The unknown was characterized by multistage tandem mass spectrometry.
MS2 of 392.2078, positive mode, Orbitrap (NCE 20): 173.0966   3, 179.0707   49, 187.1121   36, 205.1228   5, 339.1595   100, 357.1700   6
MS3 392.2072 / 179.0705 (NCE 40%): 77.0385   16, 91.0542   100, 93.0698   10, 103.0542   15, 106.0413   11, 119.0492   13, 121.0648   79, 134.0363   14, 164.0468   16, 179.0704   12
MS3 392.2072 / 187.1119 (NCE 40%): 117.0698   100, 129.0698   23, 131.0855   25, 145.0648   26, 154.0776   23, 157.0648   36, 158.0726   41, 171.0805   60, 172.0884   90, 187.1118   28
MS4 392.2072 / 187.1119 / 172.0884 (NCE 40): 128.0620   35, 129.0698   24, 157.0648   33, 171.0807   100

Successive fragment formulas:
C21H30NO6+, minus C11H19NO3 gives C10H11O3+
C21H30NO6+, minus C8H15NO5 gives C13H15O+, minus CH3 gives C12H12O+
What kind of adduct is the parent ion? [M+NH4]+
Neutral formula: C21H26O6
What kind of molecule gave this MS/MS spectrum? Phenylpropanoids and polyketides > Stilbenes
Molecular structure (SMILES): O1COc2cc(CCc3ccc(OCC(O)C(C)(C)O)cc3)cc(OC)c21
